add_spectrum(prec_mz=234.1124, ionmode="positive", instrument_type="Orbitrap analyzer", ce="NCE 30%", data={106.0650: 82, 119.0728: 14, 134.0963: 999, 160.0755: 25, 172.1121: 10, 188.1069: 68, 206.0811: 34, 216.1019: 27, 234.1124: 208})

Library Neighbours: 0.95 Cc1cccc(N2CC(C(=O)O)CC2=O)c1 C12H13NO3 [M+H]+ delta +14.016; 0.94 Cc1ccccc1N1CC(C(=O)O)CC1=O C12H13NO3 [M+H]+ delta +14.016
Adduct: [M+H]+
Formula: C13H15NO3
Fragments: 206.0811 C11H12NO3+; 188.1069 C12H14NO+; 134.0963 C9H12N+; 106.0650 C7H8N+
Rdbe: 7
Groups: carboxylic acid; lactam; benzene ring
Smiles: CCc1ccccc1N1CC(C(=O)O)CC1=O
